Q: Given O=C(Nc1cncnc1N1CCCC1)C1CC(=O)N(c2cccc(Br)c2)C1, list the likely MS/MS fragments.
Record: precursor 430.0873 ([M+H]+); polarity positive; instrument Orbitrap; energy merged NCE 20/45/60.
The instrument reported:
BEGIN PEAKS
70.0651,8 C4H8N+
72.0807,6 C4H10N+
123.0666,7 C5H7N4+
145.0029,31
148.0506,13 C7H6N3O+
165.1136,35 C8H13N4+
166.0724,16
183.9758,32 C7H7BrN+
191.0928,15 C9H11N4O+
205.0722,9 C9H9N4O2+
219.1242,97 C11H15N4O+
247.1190,100 C12H15N4O2+
259.1190,18 C13H15N4O2+
430.0866,49 C19H21BrN5O2+
END PEAKS
